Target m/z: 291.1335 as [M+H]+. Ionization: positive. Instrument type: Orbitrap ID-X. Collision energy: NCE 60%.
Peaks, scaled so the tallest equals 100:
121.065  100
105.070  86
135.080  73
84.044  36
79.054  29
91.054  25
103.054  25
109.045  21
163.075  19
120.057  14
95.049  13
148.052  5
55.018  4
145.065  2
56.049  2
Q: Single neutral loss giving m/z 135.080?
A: C6H8N2O3
Q: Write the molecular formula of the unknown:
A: C15H18N2O4
Q: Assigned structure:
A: COc1cccc(CCC(=O)NC2CCC(=O)NC2=O)c1
